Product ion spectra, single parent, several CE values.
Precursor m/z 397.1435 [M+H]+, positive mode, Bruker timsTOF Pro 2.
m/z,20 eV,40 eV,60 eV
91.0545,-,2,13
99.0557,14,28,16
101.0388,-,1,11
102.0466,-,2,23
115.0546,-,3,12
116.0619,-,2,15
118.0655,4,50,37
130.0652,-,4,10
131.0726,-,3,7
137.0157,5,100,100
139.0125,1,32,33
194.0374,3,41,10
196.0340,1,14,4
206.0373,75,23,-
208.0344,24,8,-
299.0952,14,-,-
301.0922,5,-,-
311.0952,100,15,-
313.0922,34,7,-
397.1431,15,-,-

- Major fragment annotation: 311.0952 C18H16ClN2O+; 299.0952 C17H16ClN2O+; 206.0373 C11H9ClNO+; 194.0374 C10H9ClNO+; 130.0652 C9H8N+; 118.0655 C8H8N+; 116.0619 C9H8+; 115.0546 C9H7+
- Which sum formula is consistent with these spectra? C21H21ClN4O2
- 2D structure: Cc1nc(CNc2ccccc2CN2CCNC2=O)oc1-c1ccc(Cl)cc1
